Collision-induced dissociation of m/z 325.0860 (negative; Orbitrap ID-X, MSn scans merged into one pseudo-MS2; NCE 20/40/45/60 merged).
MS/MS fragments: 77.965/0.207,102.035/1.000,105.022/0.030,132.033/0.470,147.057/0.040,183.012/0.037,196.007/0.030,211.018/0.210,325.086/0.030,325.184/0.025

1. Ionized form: [M-H]-
2. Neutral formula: C14H18N2O5S
3. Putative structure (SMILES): COc1cc(C#N)ccc1S(=O)(=O)NC(CC(C)C)C(=O)O
